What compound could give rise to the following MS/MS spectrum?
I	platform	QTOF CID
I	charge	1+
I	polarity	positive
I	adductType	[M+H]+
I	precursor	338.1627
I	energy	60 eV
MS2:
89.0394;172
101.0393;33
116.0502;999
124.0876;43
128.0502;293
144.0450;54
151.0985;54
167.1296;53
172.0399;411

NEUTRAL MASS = 337.1539
PRECURSOR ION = C18H20N5O2+
FRAGMENTS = 172.0399 C10H6NO2+; 167.1296 C8H15N4+; 151.0985 C7H11N4+; 144.0450 C9H6NO+; 128.0502 C9H6N+; 124.0876 C6H10N3+; 116.0502 C8H6N+
FORMULA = C18H19N5O2
RDBE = 12
SMILES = c12nnc(C(C)C)n1CCN(C(=O)c1cc3ccccc3[nH]c1=O)C2
